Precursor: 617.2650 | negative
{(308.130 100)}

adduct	[2M-H]-
formula	C19H19NO3
fragments	308.130 C19H18NO3-
instrument	Bruker timsTOF Pro 2
collision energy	20 eV
ccs	240.7
